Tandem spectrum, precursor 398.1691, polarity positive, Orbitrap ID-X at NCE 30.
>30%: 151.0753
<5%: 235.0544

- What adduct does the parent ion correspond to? [M+H]+
- Monoisotopic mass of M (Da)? 397.1613
- Candidate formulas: C11H24ClF4N7O2 (+0.5 ppm), C12H28ClF3N5O2P (-0.8 ppm), C19H22F3N3O3 (+1.3 ppm), C16H32ClN3O2S2 (-1.6 ppm), C21H23N3O5 (-4.9 ppm); 53 CHNOPSFCl formulas within 5 ppm
- What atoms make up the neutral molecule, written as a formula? C19H22F3N3O3
- Canonical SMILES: c1(C(F)(F)F)ccnc(OC2CCN(Cc3ccc(OC)c(OC)c3)CC2)n1
